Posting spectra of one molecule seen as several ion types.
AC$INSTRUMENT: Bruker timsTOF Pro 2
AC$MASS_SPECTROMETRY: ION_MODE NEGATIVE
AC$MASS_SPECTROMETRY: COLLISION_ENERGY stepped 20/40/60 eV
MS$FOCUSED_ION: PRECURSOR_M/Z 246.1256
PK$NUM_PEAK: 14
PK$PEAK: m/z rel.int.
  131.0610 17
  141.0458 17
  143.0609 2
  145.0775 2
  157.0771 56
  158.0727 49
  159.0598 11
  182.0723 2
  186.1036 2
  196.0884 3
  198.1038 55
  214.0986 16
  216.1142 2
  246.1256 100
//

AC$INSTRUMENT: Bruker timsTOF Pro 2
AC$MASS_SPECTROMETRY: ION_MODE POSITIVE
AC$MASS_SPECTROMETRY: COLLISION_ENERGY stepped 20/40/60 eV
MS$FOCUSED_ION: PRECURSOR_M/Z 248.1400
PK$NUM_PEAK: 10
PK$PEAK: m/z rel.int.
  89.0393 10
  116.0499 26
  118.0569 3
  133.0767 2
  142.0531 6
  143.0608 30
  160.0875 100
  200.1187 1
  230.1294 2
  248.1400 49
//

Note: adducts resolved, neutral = 247.1329 from 246.1256 as [M-H]-; 247.1327 from 248.1400 as [M+H]+.
Formula: C13H17N3O2
Fragment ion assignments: from the [M-H]- precursor, 214.0986 C12H12N3O-; 198.1038 C12H12N3-; 158.0727 C9H8N3-; 141.0458 C9H5N2-; 131.0610 C8H7N2-
Give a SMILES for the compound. Cc1cccc2c(NC(C)(CO)CO)ncnc12
